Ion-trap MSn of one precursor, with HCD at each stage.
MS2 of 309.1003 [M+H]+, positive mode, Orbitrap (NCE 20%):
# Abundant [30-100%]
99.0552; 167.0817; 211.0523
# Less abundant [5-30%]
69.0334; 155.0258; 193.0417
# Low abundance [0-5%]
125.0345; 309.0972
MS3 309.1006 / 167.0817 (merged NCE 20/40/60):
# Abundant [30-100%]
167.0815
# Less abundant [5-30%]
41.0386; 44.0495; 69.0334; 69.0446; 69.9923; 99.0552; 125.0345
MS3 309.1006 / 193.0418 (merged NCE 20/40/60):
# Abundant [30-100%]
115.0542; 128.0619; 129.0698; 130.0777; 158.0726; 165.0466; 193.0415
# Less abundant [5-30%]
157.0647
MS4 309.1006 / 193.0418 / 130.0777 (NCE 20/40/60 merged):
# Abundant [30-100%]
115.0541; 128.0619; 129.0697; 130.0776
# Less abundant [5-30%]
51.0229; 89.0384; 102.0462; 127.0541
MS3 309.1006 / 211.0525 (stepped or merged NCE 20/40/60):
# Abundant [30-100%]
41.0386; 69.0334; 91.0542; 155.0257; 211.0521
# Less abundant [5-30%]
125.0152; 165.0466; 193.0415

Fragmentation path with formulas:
C15H18ClN2O3+, minus C7H7ClO gives C8H11N2O2+
C15H18ClN2O3+, minus C4H8N2O2 gives C11H10ClO+, minus CClO gives C10H10+
C15H18ClN2O3+, minus C4H6N2O gives C11H12ClO2+
Q: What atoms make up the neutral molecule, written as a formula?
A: C15H17ClN2O3
Q: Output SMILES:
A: Cc1cc(NC(=O)CCCOc2ccc(Cl)cc2C)no1
